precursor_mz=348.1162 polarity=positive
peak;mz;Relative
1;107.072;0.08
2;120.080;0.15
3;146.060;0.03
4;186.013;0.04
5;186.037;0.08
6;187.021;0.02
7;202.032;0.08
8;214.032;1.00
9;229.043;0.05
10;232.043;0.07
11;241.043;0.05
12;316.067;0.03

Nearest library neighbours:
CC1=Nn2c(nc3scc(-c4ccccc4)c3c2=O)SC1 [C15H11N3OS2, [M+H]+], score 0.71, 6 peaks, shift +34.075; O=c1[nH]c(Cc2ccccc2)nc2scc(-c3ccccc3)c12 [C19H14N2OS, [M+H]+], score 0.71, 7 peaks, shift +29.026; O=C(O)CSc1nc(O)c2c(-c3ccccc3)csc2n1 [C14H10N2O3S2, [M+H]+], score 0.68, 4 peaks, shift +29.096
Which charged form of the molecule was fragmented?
[M+H]+
Based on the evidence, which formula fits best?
C20H17N3OS
Structure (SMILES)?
Cc1cccc(NCc2nc3scc(-c4ccccc4)c3c(=O)[nH]2)c1
Name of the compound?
5-phenyl-2-(3-toluidinomethyl)thieno[2,3-d]pyrimidin-4(3H)-one
Instrument:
Orbitrap ID-X
Energy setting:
NCE 60%
